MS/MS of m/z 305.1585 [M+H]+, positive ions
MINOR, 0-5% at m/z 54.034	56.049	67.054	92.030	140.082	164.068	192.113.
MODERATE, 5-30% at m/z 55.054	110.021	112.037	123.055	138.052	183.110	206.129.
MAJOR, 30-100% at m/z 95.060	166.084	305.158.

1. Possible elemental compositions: C13H19F3N4O (+0.4 ppm), C15H25FO3S (+1.2 ppm), C15H23ClF2N2 (-1.8 ppm), C9H21N8O2P (-4.2 ppm), C10H21ClN8O (-4.8 ppm); 11 CHNOPSFCl formulas within 5 ppm
2. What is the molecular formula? C13H19F3N4O
3. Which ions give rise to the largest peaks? 166.084 C7H11F3N+; 95.060 C5H7N2+; 55.054 C4H7+
4. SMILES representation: c1c(CC(=O)NC2CCN(CC(F)(F)F)CC2)cnn1C
5. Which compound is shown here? 2-(1-methyl-1H-pyrazol-4-yl)-N-[1-(2,2,2-trifluoroethyl)piperidin-4-yl]acetamide
6. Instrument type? Orbitrap ID-X
7. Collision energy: stepped or merged NCE 20/30/60
